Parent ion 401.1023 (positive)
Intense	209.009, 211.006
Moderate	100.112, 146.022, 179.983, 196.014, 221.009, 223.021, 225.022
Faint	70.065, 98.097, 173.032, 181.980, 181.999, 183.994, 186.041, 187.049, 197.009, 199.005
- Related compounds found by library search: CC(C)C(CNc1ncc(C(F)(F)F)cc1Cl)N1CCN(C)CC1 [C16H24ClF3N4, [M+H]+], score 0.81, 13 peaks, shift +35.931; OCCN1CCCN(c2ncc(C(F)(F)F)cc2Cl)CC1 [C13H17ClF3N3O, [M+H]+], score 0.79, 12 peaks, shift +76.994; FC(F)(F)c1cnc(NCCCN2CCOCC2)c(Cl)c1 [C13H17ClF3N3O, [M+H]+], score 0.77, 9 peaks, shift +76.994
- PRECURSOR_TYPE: [M+H]+
- Composition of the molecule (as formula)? C14H20ClF3N4O2S
- How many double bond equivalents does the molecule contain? 5
- Which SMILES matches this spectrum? O=S(=O)(NCCNc1ncc(C(F)(F)F)cc1Cl)N1CCCCCC1
- Identified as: N-(2-{[3-chloro-5-(trifluoromethyl)pyridin-2-yl]amino}ethyl)azepane-1-sulfonamide
- Instrument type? Bruker timsTOF Pro 2
- CE: 60 eV
- Collision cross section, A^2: 185.8
